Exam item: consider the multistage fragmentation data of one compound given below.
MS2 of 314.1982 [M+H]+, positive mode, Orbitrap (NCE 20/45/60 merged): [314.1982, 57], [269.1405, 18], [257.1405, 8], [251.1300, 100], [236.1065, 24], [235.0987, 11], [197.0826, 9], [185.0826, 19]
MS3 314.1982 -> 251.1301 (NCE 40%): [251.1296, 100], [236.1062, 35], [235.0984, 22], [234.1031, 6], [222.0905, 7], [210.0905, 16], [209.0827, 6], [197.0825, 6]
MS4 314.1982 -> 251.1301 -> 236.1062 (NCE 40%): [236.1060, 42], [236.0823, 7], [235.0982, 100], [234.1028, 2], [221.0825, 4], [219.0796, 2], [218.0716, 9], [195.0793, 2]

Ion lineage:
C17H24N5O+ -(C2H9NO)-> C15H15N4+ -(CH3)-> C14H12N4+
Formula	C17H23N5O
Class	Organoheterocyclic compounds > Quinolines and derivatives > Imidazoquinolines
Smiles	CCNCc1nc2c(N)nc3ccccc3c2n1CC(C)(C)O
Name	Gardiquimod
